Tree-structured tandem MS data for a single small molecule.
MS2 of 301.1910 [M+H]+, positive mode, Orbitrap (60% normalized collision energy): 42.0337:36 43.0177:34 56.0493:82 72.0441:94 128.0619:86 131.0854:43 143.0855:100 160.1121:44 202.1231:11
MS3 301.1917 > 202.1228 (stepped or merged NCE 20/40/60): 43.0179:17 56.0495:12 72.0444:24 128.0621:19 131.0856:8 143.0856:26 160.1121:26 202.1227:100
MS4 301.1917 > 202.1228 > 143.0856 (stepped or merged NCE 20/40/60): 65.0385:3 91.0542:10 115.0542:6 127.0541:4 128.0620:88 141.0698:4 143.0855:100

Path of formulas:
C18H25N2O2+ -(C5H9NO)-> C13H16NO+ -(C2H5NO)-> C11H11+
1. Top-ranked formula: C18H24N2O2
2. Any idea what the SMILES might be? CC(=O)N1CCC(C(=O)NC2CCC2)(c2ccccc2)CC1
